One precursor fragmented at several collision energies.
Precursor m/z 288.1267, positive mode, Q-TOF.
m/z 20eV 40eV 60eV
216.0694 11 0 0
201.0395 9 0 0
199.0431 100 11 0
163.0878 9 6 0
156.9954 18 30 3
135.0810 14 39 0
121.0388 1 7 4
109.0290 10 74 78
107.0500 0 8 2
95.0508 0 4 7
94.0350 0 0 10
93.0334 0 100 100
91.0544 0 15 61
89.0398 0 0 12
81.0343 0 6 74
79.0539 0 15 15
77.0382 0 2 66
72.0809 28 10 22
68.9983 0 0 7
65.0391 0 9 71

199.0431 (C9H11O3S+) rules the low-energy spectrum, and 93.0334 (C6H5O+) rules the high-energy one.
Adduct: [M+H]+
Fragments: 216.0694 C9H14NO3S+; 199.0431 C9H11O3S+; 156.9954 C6H5O3S+; 135.0810 C9H11O+; 93.0334 C6H5O+; 91.0544 C7H7+; 89.0398 C7H5+; 79.0539 C6H7+
Formula: C13H21NO4S
Smiles: CCCOc1ccc(S(=O)(=O)NC(CC)CO)cc1
Name: N-(1-hydroxybutan-2-yl)-4-propoxybenzene-1-sulfonamide
